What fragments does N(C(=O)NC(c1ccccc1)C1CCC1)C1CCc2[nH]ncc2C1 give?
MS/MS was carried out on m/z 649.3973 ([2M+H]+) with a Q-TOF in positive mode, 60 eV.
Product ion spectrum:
strong (>30%): 91.055 121.077 145.102 181.109
medium (5-30%): 67.056 94.065 138.104 164.083 325.204
weak (<5%): 119.072 163.098
Collision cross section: 262.5
